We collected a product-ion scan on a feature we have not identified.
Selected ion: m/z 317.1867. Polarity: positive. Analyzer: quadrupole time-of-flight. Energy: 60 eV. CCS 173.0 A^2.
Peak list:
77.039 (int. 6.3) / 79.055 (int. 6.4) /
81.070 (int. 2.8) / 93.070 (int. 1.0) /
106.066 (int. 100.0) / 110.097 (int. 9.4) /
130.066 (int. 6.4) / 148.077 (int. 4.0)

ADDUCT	[M+H]+
FORMULA	C18H24N2O3
SMILES	COC(=O)C12CCCC1CN(Cc1ccccc1NC(C)=O)C2
